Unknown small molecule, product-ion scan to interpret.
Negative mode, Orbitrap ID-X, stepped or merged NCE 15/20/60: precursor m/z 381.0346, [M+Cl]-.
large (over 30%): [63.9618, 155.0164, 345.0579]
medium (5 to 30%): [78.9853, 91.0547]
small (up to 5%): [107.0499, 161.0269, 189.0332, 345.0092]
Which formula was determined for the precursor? C13H18ClN2O5S2-. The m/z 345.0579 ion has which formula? C13H17N2O5S2-. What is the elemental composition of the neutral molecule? C13H18N2O5S2. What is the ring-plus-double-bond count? 6. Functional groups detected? amide; sulfonamide; benzene ring. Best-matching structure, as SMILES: S(=O)(=O)(NNC(=O)CC1CCS(=O)(=O)C1)c1ccc(C)cc1. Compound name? N'-[(1,1-dioxidotetrahydro-3-thienyl)acetyl]-4-methylbenzenesulfonohydrazide.
